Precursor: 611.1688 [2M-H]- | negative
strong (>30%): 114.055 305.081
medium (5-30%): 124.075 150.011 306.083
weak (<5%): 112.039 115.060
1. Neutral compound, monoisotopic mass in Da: 306.0884
2. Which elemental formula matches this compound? C14H15ClN4O2
3. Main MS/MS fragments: 305.081 C14H14ClN4O2-, 114.055 C5H8NO2-
4. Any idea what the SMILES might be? c1c(CN2CCCC2C(=O)O)nnn1-c1ccc(Cl)cc1
5. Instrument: Bruker timsTOF Pro 2
6. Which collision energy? 40 eV
7. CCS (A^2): 231.1
